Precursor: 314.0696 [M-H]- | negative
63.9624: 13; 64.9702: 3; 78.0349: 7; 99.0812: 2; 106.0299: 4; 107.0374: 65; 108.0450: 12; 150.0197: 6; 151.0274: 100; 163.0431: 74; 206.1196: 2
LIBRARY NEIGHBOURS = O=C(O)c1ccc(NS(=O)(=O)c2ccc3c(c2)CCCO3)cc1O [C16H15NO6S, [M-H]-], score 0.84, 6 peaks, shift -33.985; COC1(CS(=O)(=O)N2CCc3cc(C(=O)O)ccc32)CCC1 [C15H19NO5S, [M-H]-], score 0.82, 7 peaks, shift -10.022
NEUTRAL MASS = 315.0777
CANDIDATE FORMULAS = C15H14N3O3P (-1.3 ppm), C11H14ClF4N3O (+2.3 ppm), C13H17NO6S (-2.5 ppm), C8H14F5NO6 (+8.7 ppm), C10H16ClF2N3O4 (-9.1 ppm); 54 CHNOPSFCl formulas within 10 ppm
FORMULA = C13H17NO6S
SMILES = O=C(O)c1cccc(NS(=O)(=O)CC2CCCCO2)c1O
INSTRUMENT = Bruker timsTOF Pro 2
COLLISION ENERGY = 40 eV
CCS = 163.8
